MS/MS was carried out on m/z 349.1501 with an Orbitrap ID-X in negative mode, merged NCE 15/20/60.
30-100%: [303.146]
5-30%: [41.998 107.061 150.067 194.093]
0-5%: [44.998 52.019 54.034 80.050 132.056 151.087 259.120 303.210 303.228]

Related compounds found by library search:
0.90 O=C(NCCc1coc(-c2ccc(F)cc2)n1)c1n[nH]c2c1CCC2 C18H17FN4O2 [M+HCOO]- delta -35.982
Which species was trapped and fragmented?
[M+HCOO]-
From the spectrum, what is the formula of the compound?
C15H20N4O3
Neutral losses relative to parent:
CH2O2 (formic acid from the adduct) to 303.146
What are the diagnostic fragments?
41.998 = cyanate
What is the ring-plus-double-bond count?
8
Tentative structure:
Cc1noc(C)c1CNC(=O)c1n[nH]c2c1CC(C)OC2C
